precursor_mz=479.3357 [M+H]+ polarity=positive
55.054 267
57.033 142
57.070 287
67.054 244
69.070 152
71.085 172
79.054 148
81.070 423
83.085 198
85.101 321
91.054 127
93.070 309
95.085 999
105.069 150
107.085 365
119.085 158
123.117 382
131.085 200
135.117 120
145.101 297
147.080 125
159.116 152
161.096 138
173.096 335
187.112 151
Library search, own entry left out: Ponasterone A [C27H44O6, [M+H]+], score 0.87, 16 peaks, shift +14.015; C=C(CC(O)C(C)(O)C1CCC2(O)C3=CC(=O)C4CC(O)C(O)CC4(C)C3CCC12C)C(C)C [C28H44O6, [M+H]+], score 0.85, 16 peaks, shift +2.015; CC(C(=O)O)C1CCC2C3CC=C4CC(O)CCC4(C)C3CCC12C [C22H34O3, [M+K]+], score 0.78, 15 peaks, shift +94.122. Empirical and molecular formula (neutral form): C28H46O6. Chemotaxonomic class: Bile acids, alcohols and derivatives. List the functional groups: ketone, alcohol, steroid-type tetracycle. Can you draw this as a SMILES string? OC1CC2(C)C(CC1O)C(=O)C=C1C2CCC2(C)C(C(C)(O)C(O)CC(C)C(C)C)CCC12O. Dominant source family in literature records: Polyporaceae. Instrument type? Orbitrap ID-X. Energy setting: 60% (normalized).
